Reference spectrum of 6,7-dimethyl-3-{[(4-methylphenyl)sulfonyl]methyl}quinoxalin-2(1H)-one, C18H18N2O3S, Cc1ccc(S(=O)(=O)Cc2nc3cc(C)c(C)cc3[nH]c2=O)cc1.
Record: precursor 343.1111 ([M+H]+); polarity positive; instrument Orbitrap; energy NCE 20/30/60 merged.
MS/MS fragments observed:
dominant (over 30%) at m/z 159.0915 [C10H11N2+],187.0866 [C11H11N2O+],188.0944 [C11H12N2O+],343.1118 [C18H19N2O3S+].
intermediate (5 to 30%) at m/z 139.0211 [C7H7OS+],145.0759 [C9H9N2+],160.0993 [C10H12N2+],173.0710 [C10H9N2O+].
minor (up to 5%) at m/z 118.0650.
